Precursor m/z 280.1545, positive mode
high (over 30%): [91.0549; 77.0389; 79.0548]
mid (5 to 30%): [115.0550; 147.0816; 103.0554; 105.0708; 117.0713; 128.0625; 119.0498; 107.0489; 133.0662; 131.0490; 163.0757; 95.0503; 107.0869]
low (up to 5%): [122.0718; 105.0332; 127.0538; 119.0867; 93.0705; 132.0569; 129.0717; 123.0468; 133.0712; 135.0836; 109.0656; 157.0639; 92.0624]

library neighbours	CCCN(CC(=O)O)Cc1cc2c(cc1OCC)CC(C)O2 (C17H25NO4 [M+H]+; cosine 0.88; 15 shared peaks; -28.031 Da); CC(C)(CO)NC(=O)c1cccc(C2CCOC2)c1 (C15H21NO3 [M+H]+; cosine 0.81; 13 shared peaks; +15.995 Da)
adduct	[M+H]+
neutral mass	279.1471
candidate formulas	C15H21NO4 (+0.6 ppm), C8H21N7O2S (-1.9 ppm), C13H18FN5O (-8.3 ppm); 13 CHNOPSFCl formulas within 10 ppm
formula	C15H21NO4
precursor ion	C15H22NO4+
groups	carboxylic acid, tertiary amine, benzene ring
smiles	C(c1cc2c(cc1OCC)CC(C)O2)N(C)CC(=O)O
instrument	Bruker timsTOF Pro 2
collision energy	60 eV
ccs	164.9
